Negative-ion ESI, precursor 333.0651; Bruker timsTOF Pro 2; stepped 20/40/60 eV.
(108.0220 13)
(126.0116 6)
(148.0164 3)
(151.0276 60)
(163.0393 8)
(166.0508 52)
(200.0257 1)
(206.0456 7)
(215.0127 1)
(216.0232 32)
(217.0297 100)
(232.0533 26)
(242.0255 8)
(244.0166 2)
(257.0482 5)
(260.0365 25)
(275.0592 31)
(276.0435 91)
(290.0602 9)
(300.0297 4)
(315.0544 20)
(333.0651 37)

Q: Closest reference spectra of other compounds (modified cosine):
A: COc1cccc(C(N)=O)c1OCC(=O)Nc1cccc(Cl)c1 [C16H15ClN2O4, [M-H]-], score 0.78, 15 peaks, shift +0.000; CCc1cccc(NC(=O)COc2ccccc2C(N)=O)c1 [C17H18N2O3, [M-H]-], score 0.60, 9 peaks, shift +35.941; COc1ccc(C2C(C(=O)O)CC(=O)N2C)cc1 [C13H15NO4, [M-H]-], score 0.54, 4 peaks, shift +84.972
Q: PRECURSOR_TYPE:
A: [M-H]-
Q: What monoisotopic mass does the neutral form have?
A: 334.0720
Q: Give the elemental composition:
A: C16H15ClN2O4
Q: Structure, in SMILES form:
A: COc1cccc(C(N)=O)c1OCC(=O)Nc1ccc(Cl)cc1
